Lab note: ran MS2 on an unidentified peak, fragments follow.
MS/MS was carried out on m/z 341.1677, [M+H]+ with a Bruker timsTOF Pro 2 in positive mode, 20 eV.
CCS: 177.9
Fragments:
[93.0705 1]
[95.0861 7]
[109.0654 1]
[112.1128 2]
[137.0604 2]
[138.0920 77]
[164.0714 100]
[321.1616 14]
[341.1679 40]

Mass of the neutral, [M+H]+ basis: 341.1677 - 1.0073 = 340.1604 Da
45 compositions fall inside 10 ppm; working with C17H22F2N2O3 (+1.7 ppm; RDBE 7).
Diagnostic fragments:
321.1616 C17H22FN2O3+, loss of hydrogen fluoride (FH)
95.0861 C7H11+, loss of C10H12F2N2O3
Proposed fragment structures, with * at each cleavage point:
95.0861 *CCC1CCCC1*
Assigned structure O=C(NCc1cc(OC)ccc1OC(F)F)N1CCC2CCCC21; molecular formula C17H22F2N2O3.
